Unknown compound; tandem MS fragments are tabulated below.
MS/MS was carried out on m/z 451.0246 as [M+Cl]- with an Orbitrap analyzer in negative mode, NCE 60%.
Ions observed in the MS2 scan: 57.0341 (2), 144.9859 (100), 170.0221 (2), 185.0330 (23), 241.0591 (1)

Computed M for [M+Cl]-: 451.0246 - 34.9694 = 416.0552
Formula: C18H13ClF4N2O3, +0.3 ppm, RDBE 11 (one of 146 candidates at 5 ppm).
Peak-by-peak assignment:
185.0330 C8H4F3N2-, loss of C10H9Cl2FO3
144.9859 C6H3ClFO-, loss of C12H10ClF3N2O2
Observed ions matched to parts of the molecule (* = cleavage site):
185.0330 *Nc1ccc(C#N)c(C(F)(F)F)c1
144.9859 *Oc1ccc(Cl)c(F)c1
Final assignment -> S-23, C18H13ClF4N2O3, CC(O)(COc1ccc(Cl)c(F)c1)C(=O)Nc1ccc(C#N)c(C(F)(F)F)c1
